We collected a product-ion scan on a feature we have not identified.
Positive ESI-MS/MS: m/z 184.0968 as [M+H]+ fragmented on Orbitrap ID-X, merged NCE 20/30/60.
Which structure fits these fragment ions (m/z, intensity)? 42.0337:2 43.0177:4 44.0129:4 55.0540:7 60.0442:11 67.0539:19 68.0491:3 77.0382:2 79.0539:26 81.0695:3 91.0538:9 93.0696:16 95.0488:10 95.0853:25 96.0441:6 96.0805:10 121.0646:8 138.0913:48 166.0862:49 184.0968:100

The [M+H]+ assignment implies a neutral mass of 184.0968 - 1.0073 = 183.0895 Da.
5 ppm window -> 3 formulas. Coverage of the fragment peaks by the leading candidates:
C9H13NO3 -0.1 ppm, 100%
C7H15F2NS +1.1 ppm, 3%
C4H14ClN5O +4.6 ppm, 4%
C4H14ClN5O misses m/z 138.0913; C9H13NO3 gets it as C8H12NO+.
Given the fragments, C9H13NO3 is the most plausible formula (-0.1 ppm; RDBE 4).
Assigned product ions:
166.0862 C9H12NO2+, loss of water (H2O)
138.0913 C8H12NO+, loss of formic acid (or H2O + CO) (CH2O2)
96.0805 C6H10N+, loss of C3H4O3
95.0853 C7H11+, loss of C2H3NO3
95.0488 C6H7O+, loss of C3H7NO2
93.0696 C7H9+, loss of C2H5NO3
79.0539 C6H7+, loss of C3H7NO3
67.0539 C5H7+, loss of C4H7NO3
60.0442 C2H6NO+, loss of C7H8O2
Structure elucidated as O=C1CC2CCC(C(=O)O)CC2N1; its formula is C9H13NO3.
